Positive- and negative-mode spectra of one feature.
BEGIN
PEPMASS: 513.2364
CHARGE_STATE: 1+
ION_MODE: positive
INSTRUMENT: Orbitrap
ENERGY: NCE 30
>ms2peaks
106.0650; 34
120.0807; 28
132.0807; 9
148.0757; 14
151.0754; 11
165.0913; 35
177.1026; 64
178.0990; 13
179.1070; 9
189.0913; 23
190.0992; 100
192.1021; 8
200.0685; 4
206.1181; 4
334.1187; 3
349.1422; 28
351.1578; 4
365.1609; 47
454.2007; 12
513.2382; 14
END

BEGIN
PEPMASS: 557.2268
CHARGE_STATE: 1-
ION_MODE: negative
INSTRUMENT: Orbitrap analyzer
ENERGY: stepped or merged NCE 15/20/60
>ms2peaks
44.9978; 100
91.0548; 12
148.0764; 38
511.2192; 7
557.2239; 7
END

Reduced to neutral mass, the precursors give 512.2291 from 513.2364 as [M+H]+; 512.2286 from 557.2268 as [M+HCOO]-.
Predicted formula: C29H31F3N2O3. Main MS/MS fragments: from the [M+H]+ precursor, 365.1609 C20H22F3NO2+; 190.0992 C12H14O2+; 177.1026 C10H13N2O+; 165.0913 C10H13O2+; 106.0650 C7H8N+. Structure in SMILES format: CNC(=O)C(c1ccccc1)N1CCc2cc(OC)c(OC)cc2C1CCc1ccc(C(F)(F)F)cc1. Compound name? Almorexant.
